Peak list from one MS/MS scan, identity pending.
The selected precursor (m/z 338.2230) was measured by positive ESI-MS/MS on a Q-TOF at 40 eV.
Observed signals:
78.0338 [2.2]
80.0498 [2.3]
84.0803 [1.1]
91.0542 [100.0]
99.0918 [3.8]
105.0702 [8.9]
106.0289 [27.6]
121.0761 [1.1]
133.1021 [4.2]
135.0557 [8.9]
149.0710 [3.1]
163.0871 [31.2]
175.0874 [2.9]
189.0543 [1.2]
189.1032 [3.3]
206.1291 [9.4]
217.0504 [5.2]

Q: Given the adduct [M+H]+, what is the neutral mass? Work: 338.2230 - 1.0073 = 337.2157 Da.
18 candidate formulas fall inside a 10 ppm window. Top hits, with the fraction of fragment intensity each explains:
C21H27N3O +0.9 ppm, 97%
C18H28FN3O2 -2.5 ppm, 97%
C18H31N3OS -9.1 ppm, 97%
Tie-break: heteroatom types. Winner C21H27N3O (+0.9 ppm, RDBE 10); runner-up C18H28FN3O2 needs more element kinds.
Fragment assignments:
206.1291 C11H16N3O+, loss of C10H12
189.1032 C11H13N2O+, loss of C10H15N
163.0871 C9H11N2O+, loss of C12H17N
149.0710 C8H9N2O+, loss of C13H19N
135.0557 C7H7N2O+, loss of C14H21N
133.1021 C10H13+, loss of C11H15N3O
106.0289 C6H4NO+, loss of C15H24N2
105.0702 C8H9+, loss of C13H19N3O
99.0918 C5H11N2+, loss of C16H17NO
Structural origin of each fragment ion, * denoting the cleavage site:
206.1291 *N1CCCN(C(=O)c2ccncc2)CC1
189.1032 *CCCN(CC*)C(=O)c1ccncc1
133.1021 *CC(C)(C)c1ccccc1
106.0289 *C(=O)c1ccncc1
Here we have 1-(2-methyl-2-phenylpropyl)-4-(pyridine-4-carbonyl)-1,4-diazepane, C21H27N3O, whose SMILES is C1CN(CC(C)(C)c2ccccc2)CCCN1C(=O)c1ccncc1.
